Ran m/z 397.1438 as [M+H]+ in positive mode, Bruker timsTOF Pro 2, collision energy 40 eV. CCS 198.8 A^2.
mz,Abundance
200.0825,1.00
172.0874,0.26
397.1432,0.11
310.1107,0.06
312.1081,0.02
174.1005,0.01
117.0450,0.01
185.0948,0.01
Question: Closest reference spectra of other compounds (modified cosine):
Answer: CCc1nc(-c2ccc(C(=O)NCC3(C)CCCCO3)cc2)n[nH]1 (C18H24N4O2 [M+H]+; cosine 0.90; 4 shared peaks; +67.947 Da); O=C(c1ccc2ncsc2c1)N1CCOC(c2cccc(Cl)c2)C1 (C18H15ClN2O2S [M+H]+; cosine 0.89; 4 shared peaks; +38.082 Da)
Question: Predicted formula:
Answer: C21H21ClN4O2
Question: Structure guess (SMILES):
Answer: c1ccc(Cl)c(C2CN(C(=O)c3ccc(-c4n[nH]c(CC)n4)cc3)CCO2)c1
